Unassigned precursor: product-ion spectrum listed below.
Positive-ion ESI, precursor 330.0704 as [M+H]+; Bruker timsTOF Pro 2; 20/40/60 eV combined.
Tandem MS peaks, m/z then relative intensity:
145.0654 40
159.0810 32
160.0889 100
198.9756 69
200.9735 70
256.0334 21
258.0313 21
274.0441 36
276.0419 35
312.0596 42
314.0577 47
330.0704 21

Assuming [M+H]+, what neutral mass results? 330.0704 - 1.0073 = 329.0631 Da.
Allowing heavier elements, C14H20BrNO3 fits at +1.4 ppm (RDBE 5).
Which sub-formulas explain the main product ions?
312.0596 C14H19BrNO2+, loss of water (H2O)
274.0441 C11H17BrNO2+, loss of C3H4O
256.0334 C11H15BrNO+, loss of C3H6O2 (methyl acetate or propionic acid)
198.9756 C8H8BrO+, loss of C6H13NO2
160.0889 C11H12O+, loss of C3H9BrNO2
159.0810 C11H11O+, loss of C3H10BrNO2
145.0654 C10H9O+, loss of C4H12BrNO2
Verdict: c1cc(CC(CO)CNC(=O)CC)cc(Br)c1OC (formula C14H20BrNO3).
